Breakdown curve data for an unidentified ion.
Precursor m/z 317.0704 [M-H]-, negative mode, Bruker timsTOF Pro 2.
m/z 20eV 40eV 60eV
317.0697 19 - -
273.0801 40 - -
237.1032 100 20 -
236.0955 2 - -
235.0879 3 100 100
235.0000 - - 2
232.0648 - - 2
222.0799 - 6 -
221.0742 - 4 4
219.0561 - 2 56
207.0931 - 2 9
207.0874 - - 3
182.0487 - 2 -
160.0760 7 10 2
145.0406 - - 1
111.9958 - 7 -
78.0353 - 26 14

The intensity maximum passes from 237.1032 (C15H13N2O-) at low energy to 235.0879 (C15H11N2O-) at high energy.
Deduce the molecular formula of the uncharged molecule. C16H15ClN2O3
Annotated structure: CC(C)(C(=O)O)c1ccc(NC(=O)c2ccncc2Cl)cc1
